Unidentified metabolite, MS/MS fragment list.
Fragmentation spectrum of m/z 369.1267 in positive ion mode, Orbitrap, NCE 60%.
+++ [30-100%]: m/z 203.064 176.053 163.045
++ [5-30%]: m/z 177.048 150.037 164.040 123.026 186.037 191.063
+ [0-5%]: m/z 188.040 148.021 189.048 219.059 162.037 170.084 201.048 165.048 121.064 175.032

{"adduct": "[M+H]+", "formula": "C20H20N2O3S", "smiles": "Cc1cccc2sc(N3CC(OC(=O)C(C)Oc4ccccc4)C3)nc12"}
